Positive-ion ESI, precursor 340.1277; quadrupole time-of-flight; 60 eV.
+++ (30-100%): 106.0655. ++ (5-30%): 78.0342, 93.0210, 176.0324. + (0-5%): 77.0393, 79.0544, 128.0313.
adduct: [M+H]+
formula: C16H16F3N3O2
smiles: CN(CCc1ccccn1)C(=O)c1cccc(OCC(F)(F)F)n1
